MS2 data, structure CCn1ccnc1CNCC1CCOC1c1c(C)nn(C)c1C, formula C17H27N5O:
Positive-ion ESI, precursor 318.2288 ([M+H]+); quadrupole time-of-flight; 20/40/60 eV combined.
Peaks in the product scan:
BIG PEAKS (over 30%):
109.077, 138.103
MID-SIZE PEAKS (5 to 30%):
81.045, 193.134, 123.092, 181.135
SMALL PEAKS (up to 5%):
318.228, 97.077, 151.123, 165.140
